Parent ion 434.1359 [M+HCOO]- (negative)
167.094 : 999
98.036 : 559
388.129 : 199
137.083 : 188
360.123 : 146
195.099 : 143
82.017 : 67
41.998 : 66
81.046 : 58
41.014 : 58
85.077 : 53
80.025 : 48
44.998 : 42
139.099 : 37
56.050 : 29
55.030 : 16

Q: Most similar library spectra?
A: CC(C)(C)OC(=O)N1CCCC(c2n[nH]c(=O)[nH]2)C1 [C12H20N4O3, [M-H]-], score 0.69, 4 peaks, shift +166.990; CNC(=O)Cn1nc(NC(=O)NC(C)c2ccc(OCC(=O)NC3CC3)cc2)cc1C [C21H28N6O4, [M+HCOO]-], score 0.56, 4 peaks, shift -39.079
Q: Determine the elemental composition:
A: C17H20ClN7O2
Q: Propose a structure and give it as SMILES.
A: O=C(Cn1cnnn1)N1CCN(C(=O)NC2CCc3c(Cl)cccc32)CC1
Q: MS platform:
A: Orbitrap ID-X, MSn scans merged into one pseudo-MS2
Q: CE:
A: stepped or merged NCE 15/20/40/60
